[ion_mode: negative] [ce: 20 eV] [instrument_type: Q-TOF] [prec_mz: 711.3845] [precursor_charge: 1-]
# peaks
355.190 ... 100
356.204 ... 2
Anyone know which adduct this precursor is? [2M-H]-
Candidate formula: C18H24N6O2
Degree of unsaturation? 10
